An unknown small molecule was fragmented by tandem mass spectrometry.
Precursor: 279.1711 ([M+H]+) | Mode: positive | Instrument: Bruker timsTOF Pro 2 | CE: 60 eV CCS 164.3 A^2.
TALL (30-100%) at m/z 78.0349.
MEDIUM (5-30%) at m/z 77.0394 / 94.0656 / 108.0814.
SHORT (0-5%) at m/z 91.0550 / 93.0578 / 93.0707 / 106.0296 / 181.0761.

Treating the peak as [M+H]+ leaves a neutral of 279.1711 - 1.0073 = 278.1638 Da.
Accurate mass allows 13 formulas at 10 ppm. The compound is C15H22N2O3 (+2.8 ppm, 6 rings plus double bonds).
Observed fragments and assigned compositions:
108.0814 C7H10N+, loss of C8H13NO3
94.0656 C6H8N+, loss of C9H15NO3
91.0550 C7H7+, loss of C8H16N2O3
78.0349 C5H4N+, loss of C10H19NO3
77.0394 C6H5+, loss of C9H18N2O3
The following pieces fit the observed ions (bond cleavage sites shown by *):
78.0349 *c1ccccn1
The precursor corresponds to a C15H22N2O3 species with structure CCOC1CC(O)(CNC(=O)c2ccccn2)C1(C)C.
